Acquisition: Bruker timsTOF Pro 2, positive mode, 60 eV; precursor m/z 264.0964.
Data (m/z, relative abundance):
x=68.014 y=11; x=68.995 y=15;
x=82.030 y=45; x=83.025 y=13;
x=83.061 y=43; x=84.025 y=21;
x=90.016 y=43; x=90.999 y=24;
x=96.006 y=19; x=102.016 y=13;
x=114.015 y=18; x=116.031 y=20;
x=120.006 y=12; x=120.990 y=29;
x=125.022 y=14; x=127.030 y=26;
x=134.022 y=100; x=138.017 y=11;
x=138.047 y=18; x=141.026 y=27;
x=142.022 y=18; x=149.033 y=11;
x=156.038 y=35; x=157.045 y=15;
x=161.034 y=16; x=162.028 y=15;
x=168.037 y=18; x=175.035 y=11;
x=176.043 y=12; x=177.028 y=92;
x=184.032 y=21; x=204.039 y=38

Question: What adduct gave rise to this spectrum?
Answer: [M+H]+
Question: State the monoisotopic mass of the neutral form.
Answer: 263.0882
Question: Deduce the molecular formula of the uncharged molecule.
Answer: C10H12F3N3O2
Question: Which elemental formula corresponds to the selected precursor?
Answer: C10H13F3N3O2+
Question: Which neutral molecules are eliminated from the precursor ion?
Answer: C4H9NO (morpholine) to 177.028
Question: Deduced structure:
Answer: COc1cc(C(F)(F)F)nc(N2CCOCC2)n1
Question: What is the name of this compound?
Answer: 4-[4-methoxy-6-(trifluoromethyl)pyrimidin-2-yl]morpholine
